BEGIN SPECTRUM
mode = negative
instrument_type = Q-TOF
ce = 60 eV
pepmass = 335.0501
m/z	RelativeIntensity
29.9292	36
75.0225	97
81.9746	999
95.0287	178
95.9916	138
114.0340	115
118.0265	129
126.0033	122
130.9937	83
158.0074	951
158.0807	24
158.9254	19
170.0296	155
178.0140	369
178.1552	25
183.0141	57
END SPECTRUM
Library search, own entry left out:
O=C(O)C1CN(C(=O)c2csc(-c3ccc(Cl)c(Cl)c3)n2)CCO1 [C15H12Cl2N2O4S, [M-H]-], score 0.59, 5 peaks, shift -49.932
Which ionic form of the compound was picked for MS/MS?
[M-H]-
Composition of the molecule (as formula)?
C15H13FN2O4S
Neutral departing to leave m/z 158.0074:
C6H8FNO4
Hydrogen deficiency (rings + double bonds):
10
2D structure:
O=C(O)C1CN(C(=O)c2csc(-c3ccccc3F)n2)CCO1
